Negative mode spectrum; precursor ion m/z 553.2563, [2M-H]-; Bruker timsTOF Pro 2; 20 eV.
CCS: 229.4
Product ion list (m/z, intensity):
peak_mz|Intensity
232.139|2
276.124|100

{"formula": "C15H19NO4", "precursor_ion": "C30H37N2O8-", "fragments": "276.124 C15H18NO4-"}
